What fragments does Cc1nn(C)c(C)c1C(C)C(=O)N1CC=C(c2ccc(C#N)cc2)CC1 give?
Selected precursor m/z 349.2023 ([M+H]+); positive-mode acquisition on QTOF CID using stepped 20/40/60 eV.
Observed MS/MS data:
strong (>30%): 137.108 349.203
medium (5-30%): 82.065 194.129 123.092
weak (<5%): 122.084 96.081 109.076 97.088 81.057
Collision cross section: 199.9
